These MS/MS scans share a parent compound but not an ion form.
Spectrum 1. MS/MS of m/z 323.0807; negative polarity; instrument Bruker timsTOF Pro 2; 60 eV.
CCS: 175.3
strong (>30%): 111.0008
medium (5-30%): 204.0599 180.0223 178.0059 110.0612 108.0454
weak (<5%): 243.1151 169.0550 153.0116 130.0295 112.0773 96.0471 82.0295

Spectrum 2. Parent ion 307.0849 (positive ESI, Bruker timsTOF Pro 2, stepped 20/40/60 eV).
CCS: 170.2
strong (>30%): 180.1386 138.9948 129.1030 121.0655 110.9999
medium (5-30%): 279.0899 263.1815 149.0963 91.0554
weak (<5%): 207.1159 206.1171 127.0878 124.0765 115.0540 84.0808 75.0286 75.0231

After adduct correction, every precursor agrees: 324.0880 from 323.0807 as [M-H]-; 324.0882 from 307.0849 as [M+H-H2O]+.
Question: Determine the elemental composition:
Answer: C15H17ClN2O4
Question: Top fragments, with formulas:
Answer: from the [M-H]- precursor, 180.0223 C9H7ClNO-; 178.0059 C9H5ClNO-; 111.0008 C6H4Cl-; 110.0612 C6H8NO-; 108.0454 C6H6NO-
Question: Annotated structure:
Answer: CNC(=O)C1CCC(C(=O)O)N(C(=O)c2ccc(Cl)cc2)C1
